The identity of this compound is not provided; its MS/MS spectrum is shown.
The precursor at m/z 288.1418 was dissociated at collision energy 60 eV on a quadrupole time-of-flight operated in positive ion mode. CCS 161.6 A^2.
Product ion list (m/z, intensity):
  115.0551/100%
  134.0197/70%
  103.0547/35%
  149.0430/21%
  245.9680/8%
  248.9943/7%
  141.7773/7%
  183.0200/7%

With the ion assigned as [M+H-NH3]+, the free molecule has mass 288.1418 + 16.0193 = 304.1611.
26 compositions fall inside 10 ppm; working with C17H24N2OS (+0.5 ppm; RDBE 7).
Major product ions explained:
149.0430 C9H9S+, loss of C8H13NO
134.0197 C8H6S+, loss of C9H16NO
115.0551 C9H7+, loss of C8H15NOS
103.0547 C8H7+, loss of C9H15NOS
All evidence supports C17H24N2OS with the connectivity NCCC1CCCCN1C(=O)C1CCSc2ccccc21.
